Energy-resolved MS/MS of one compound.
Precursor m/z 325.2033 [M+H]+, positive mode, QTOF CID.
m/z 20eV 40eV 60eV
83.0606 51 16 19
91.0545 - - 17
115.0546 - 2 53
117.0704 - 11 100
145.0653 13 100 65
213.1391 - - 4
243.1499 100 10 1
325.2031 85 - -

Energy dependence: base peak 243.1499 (C15H19N2O+) at low CE -> 117.0704 (C9H9+) at high CE.
{"formula": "C19H24N4O", "smiles": "CN1CCN(C(=O)c2cccc3c2CCC3)CC1c1nccn1C"}
